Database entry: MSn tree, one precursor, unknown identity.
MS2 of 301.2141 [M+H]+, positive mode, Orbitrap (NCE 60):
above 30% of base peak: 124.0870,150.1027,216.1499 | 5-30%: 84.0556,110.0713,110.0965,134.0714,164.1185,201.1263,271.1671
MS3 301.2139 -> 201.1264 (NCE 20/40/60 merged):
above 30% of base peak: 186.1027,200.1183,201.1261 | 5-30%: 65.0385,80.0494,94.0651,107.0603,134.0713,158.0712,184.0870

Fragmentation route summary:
C16H25N6+ -(C4H10N3)-> C12H15N3+
Question: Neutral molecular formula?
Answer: C16H24N6
Question: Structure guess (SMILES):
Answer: Cn1cnnc1C1CCN(c2nccc(C(C)(C)C)n2)CC1
